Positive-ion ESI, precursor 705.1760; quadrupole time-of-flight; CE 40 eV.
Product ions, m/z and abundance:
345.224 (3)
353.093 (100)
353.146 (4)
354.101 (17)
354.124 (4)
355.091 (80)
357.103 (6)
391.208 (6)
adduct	[2M+H]+
formula	C16H18Cl2N4O
rdbe	9
